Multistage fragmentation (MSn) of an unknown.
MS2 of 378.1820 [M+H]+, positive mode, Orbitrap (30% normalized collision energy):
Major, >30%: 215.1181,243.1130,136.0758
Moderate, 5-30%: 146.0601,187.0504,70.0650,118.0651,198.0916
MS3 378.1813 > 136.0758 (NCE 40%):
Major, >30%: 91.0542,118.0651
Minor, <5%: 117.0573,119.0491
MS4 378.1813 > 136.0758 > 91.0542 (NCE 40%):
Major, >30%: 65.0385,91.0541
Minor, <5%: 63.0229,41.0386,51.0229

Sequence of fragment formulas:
C22H24N3O3+ -(C14H14N2O2)-> C8H10NO+ -(CH3NO)-> C7H7+
FORMULA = C22H23N3O3
SMILES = CC(C)Cn1nc(CC(=O)NCC(=O)c2ccccc2)c2ccccc2c1=O
NAME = EiM08-38448
